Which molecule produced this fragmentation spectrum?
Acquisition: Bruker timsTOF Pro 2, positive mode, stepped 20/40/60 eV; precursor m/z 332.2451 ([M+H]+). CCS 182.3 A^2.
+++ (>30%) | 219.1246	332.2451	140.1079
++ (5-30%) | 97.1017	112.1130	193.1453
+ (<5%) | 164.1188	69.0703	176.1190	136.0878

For [M+H]+ the neutral molecule weighs 332.2451 - 1.0073 = 331.2378.
10 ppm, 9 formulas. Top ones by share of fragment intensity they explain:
C18H29N5O +1.9 ppm, 100%
C16H34N3O2P -3.1 ppm, 96%
C17H34ClN3O -3.7 ppm, 96%
C17H33NO5 +5.9 ppm, 96%
C18H34FNOS +10.0 ppm, 58%
Top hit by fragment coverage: C18H29N5O [+1.9 ppm, RDBE 7]
Interpreting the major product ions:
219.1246 C11H15N4O+, loss of C7H15N
193.1453 C10H17N4+, loss of C8H13NO
164.1188 C9H14N3+, loss of C9H16N2O
140.1079 C8H14NO+, loss of C10H16N4
112.1130 C7H14N+, loss of C11H16N4O
97.1017 C7H13+, loss of C11H17N5O
69.0703 C5H9+, loss of C13H21N5O
Parts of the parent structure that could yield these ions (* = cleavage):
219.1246 *C(=O)N1CCCC(c2nncn2C2CC2)C1
193.1453 *N1CCCC(c2nncn2C2CC2)C1
140.1079 *C(=O)N1C(C)CCCC1C
112.1130 *N1C(C)CCCC1C
What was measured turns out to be C1CCC(C)N(C(=O)N2CCCC(c3nncn3C3CC3)C2)C1C, i.e. C18H29N5O.
